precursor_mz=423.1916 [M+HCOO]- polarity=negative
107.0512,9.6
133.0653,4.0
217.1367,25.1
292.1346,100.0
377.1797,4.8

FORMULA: C23H26N2O3
FRAGMENTS: 292.1346 C19H18NO2-, 217.1367 C13H17N2O-, 133.0653 C9H9O-, 107.0512 C7H7O-
SMILES: c1ccc(C(=O)NC(C)C)c2c1N(C(=O)C1COc3ccccc3C1)CCC2
INSTRUMENT: Bruker timsTOF Pro 2
COLLISION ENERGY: 40 eV
CCS: 202.1
